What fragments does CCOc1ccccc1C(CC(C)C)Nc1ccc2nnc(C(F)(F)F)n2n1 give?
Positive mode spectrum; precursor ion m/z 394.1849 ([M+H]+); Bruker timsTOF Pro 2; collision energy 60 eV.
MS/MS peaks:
**Large** 91.0545
**Medium** 77.0386, 79.0543, 107.0497, 107.0859, 117.0704, 135.0810, 184.0438, 204.0500
**Small** 105.0703, 115.0551, 156.0375
CCS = 192.6
